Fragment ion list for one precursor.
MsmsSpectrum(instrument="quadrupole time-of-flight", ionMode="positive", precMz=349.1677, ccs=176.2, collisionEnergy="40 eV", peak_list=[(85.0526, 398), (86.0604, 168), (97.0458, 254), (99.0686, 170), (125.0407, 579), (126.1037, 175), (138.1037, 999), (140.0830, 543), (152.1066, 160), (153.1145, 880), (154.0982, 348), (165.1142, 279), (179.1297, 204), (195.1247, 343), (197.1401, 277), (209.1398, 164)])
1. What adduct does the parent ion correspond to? [M+H]+
2. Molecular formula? C17H21FN4O3
3. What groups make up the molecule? amide; benzene ring; morpholine; aryl fluoride
4. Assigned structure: CCCc1n[nH]c(C2CN(C(=O)COc3ccccc3F)CCO2)n1
